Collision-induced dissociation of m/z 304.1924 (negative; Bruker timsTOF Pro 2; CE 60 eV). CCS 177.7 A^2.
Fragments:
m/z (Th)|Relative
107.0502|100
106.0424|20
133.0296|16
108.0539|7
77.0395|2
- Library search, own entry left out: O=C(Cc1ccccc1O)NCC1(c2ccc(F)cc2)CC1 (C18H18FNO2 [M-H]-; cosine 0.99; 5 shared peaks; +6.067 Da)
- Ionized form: [M-H]-
- Which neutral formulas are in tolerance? C18H27NO3 (+1.9 ppm), C16H29F2NS (+2.6 ppm), C16H24FN5 (-6.2 ppm); 11 CHNOPSFCl formulas within 10 ppm
- Empirical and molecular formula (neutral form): C18H27NO3
- Which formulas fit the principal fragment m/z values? 133.0296 C8H5O2-, 107.0502 C7H7O-, 106.0424 C7H6O-
- Best-matching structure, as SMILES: C1(CNC(=O)Cc2ccccc2O)CCCOC1C(C)(C)C
